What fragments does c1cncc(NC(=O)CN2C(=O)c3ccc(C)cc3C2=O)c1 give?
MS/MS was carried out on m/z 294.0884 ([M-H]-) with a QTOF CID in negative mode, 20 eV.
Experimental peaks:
| m/z | rel. int. | ion |
|---|---|---|
| 294.089 | 100 | C16H12N3O3- |
| 174.056 | 76 | C10H8NO2- |
| 160.041 | 43 | C9H6NO2- |
| 146.062 | 23 | C9H8NO- |
Collision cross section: 171.9
